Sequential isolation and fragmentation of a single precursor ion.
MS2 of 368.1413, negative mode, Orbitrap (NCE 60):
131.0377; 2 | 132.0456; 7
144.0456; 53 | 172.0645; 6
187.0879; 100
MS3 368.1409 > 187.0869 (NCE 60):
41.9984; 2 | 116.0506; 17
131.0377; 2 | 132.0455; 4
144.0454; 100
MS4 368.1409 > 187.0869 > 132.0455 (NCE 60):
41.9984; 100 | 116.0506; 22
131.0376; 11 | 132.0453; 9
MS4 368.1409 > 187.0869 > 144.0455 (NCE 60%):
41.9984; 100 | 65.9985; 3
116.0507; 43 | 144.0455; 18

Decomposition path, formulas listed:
C20H19FN3O3- -(C9H8FNO2)-> C11H11N2O- -(C3H5N)-> C8H6NO-
C20H19FN3O3- -(C9H8FNO2)-> C11H11N2O- -(C2H5N)-> C9H6NO-
adduct: [M-H]-
formula: C20H20FN3O3
smiles: COc1cc(F)cc(CNC(=O)N2CCC3(C2)C(=O)Nc2ccccc23)c1
